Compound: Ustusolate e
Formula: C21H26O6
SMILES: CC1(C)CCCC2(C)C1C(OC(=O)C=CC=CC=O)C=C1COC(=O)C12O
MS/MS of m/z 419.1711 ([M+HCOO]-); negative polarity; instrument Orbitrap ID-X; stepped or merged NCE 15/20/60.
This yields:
44.998 <0.63>
81.034 <0.15>
125.024 <1.00>
263.128 <0.03>
419.167 <0.05>
